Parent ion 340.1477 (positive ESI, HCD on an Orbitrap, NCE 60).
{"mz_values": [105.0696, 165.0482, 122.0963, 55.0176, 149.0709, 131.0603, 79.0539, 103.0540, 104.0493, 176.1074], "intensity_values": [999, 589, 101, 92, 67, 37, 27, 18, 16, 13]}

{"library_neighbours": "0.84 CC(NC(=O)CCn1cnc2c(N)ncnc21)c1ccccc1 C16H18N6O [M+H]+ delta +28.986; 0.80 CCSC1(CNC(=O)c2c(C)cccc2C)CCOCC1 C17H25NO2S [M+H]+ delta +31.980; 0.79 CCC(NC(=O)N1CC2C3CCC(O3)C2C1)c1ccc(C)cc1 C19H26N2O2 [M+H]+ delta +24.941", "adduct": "[M+H]+", "formula": "C19H21N3OS", "fragments": "165.0482 C8H9N2S+; 131.0603 C8H7N2+; 122.0963 C8H12N+; 105.0696 C8H9+; 55.0176 C3H3O+", "smiles": "C(Cc1ccccc1)NC(=O)CCSc1nc(C)cc(C)c1C#N"}
